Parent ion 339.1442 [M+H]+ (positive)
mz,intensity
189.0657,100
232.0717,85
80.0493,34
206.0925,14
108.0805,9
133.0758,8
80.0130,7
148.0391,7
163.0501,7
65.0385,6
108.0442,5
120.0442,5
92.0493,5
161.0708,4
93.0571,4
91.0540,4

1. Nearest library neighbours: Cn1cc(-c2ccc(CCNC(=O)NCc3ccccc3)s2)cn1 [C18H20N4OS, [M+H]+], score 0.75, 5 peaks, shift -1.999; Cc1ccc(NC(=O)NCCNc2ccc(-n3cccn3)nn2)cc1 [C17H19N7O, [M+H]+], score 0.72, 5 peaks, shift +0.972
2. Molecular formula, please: C18H18N4O3
3. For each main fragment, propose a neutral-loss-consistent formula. 232.0717 C11H10N3O3+, 206.0925 C10H12N3O2+, 189.0657 C10H9N2O2+, 133.0758 C8H9N2+, 108.0805 C7H10N+
4. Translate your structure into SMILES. Cc1cccc(NC(=O)NCCn2nc(-c3ccco3)ccc2=O)c1
5. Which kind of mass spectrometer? Orbitrap ID-X, MSn scans merged into one pseudo-MS2
6. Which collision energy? NCE 15/20/40/60 merged
